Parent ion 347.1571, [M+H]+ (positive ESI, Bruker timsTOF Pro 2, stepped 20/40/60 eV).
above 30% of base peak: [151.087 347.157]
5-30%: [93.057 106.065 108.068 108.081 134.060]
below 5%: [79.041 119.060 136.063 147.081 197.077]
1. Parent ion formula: C19H21F2N2O2+
2. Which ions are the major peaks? 197.077 C11H11F2O+, 151.087 C8H11N2O+, 136.063 C7H8N2O+, 134.060 C8H8NO+, 108.081 C7H10N+, 108.068 C6H8N2+, 106.065 C7H8N+, 93.057 C6H7N+
3. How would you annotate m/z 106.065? C7H8N+
4. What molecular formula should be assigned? C19H20F2N2O2
5. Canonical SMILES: CCc1cnccc1C(=O)NC1CCCc2cc(OC(F)F)ccc21
6. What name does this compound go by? N-[6-(difluoromethoxy)-1,2,3,4-tetrahydronaphthalen-1-yl]-3-ethylpyridine-4-carboxamide
